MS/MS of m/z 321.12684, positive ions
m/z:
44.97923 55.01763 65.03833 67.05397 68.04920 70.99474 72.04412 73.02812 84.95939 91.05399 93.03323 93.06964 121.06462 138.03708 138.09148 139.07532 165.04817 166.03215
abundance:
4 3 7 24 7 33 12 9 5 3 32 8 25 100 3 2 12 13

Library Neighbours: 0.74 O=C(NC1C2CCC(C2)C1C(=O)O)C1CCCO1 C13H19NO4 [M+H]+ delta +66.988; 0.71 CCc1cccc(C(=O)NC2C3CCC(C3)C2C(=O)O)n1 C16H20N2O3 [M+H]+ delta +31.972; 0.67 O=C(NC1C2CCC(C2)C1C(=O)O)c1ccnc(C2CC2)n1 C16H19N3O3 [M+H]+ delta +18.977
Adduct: [M+H]+
Formula: C16H20N2O3S
Rdbe: 8
Groups: carboxylic acid; amide; thiazole
Smiles: C1C2CCC1C(C(=O)O)C2NC(=O)Cc1csc(C2CC2)n1
Instrument: Orbitrap ID-X
Collision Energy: NCE 60
